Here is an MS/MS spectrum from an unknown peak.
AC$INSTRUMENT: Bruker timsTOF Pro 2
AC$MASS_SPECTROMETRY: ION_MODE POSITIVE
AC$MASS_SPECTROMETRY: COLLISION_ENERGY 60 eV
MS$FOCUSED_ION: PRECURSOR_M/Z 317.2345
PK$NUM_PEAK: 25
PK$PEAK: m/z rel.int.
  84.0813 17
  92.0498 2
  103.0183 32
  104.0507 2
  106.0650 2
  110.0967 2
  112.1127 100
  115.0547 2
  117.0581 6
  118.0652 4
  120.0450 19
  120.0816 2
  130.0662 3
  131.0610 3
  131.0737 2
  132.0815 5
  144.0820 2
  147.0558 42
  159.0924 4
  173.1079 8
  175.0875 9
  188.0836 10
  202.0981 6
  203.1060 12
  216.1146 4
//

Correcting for [M+H]+, the parent compound comes out at 317.2345 - 1.0073 = 316.2272 Da.
10 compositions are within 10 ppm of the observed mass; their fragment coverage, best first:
C18H28N4O +2.9 ppm, 100%
C16H33N2O2P -2.3 ppm, 47%
C11H25FN10 +7.8 ppm, 47%
C15H29FN4O2 -0.7 ppm, 46%
With C18H28N4O, the peak at m/z 188.0836 becomes C10H10N3O+; with C11H25FN10 it stays unassigned.
Selected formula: C18H28N4O (error +2.9 ppm, RDBE 7).
Peak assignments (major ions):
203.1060 C11H13N3O+, loss of C7H16N
188.0836 C10H10N3O+, loss of C8H19N
147.0558 C8H7N2O+, loss of C10H22N2
120.0450 C7H6NO+, loss of C11H23N3
112.1127 C7H14N+, loss of C11H15N3O
103.0183 C7H3O+, loss of C11H26N4
84.0813 C5H10N+, loss of C13H19N3O; tetrahydropyridinium (piperidine type)
Putative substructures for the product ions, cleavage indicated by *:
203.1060 *N1CCN(c2ccc(C(N)=O)cc2)CC1
120.0450 *c1ccc(C(N)=O)cc1
112.1127 *CCN1CCCCC1
103.0183 *C(=O)c1ccc(*)cc1
The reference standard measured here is 4-{4-[2-(piperidin-1-yl)ethyl]piperazin-1-yl}benzamide, C18H28N4O, c1cc(N2CCN(CCN3CCCCC3)CC2)ccc1C(N)=O.
